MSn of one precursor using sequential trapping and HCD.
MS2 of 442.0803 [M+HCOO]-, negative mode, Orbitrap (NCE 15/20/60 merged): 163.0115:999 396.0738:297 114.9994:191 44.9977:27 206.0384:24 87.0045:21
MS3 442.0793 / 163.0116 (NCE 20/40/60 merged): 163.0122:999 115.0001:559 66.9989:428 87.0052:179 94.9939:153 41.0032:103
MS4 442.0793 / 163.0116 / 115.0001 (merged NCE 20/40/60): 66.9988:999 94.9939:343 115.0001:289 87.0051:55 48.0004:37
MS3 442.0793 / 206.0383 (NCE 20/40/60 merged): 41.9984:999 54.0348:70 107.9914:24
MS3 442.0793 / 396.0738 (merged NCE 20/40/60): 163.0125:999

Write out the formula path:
C17H15F3N5O4S-, minus CH2O2 gives C16H13F3N5O2S-
Best-fit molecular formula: C16H14F3N5O2S. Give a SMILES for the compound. Cn1nc(-c2cccs2)cc1C(=O)NCCn1nc(C(F)(F)F)ccc1=O.
